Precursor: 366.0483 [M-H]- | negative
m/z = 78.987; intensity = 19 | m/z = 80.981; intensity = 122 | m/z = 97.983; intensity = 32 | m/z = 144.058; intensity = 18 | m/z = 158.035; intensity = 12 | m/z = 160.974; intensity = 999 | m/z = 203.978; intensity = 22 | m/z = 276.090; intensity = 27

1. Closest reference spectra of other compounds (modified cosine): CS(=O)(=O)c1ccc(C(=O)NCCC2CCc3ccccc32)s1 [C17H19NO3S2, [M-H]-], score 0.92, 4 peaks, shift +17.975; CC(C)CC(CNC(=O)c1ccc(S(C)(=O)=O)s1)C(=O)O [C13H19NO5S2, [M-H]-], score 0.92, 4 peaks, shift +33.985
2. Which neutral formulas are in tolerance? C9H14F4N3O6P (-0.2 ppm), C16H17NO5S2 (+2.1 ppm), C14H14N3O7P (-3.7 ppm), C17H16ClFNO3P (+4.2 ppm), C8H20Cl2N5O5P (-6.4 ppm); 140 CHNOPSFCl formulas within 10 ppm
3. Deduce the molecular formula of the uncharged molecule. C16H17NO5S2
4. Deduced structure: CC(CNC(=O)c1ccc(S(C)(=O)=O)s1)(C(=O)O)c1ccccc1
5. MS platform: Bruker timsTOF Pro 2
6. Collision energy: 40 eV
7. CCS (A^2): 186.0
